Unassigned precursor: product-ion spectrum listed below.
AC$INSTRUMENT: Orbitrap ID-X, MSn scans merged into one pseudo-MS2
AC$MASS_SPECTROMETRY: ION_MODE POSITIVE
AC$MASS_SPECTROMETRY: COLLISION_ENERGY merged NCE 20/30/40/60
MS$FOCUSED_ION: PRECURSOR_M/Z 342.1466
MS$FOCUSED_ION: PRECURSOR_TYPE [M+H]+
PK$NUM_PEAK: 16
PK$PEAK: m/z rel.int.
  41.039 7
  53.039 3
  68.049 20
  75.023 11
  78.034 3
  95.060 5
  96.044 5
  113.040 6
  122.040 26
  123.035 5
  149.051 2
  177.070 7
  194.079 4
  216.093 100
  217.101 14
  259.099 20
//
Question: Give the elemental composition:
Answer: C16H16FN7O
Question: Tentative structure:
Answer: Cn1nncc1C(=O)NC1CCc2nnc(-c3ccc(F)cc3)n2C1
